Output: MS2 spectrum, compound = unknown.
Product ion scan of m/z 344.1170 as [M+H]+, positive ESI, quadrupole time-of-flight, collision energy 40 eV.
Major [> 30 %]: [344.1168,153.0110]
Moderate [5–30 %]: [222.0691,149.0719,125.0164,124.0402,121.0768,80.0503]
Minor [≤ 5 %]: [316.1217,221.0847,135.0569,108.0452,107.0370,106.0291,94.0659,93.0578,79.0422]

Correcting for [M+H]+, the parent compound comes out at 344.1170 - 1.0073 = 343.1097 Da.
Got 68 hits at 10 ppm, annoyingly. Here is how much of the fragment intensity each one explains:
C13H15F2N5O4 +1.5 ppm, 100%
C16H17N5O2S -1.7 ppm, 100%
C17H23Cl2NO2 -2.5 ppm, 100%
C18H18ClN3O2 +2.8 ppm, 100%
C17H18N3O3P +3.3 ppm, 100%
The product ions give C18H18ClN3O2 and C13H15F2N5O4 the same support; formula: C18H18ClN3O2 (+2.8 ppm, RDBE 11).
Subformula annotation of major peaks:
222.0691 C12H13ClNO+, loss of C6H6N2O
153.0110 C8H6ClO+, loss of C10H13N3O
125.0164 C7H6Cl+, loss of C11H13N3O2; chlorobenzyl
121.0768 C7H9N2+, loss of C11H10ClNO2
80.0503 C5H6N+, loss of C13H13ClN2O2
Candidate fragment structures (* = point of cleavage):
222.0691 *CCN(CC*)C(=O)c1ccc(Cl)cc1C
153.0110 *C(=O)c1ccc(Cl)cc1C
125.0164 *c1ccc(Cl)cc1C
80.0503 *c1ccncc1
Annotation: Cc1cc(Cl)ccc1C(=O)N1CCN(C(=O)c2ccncc2)CC1, C18H18ClN3O2
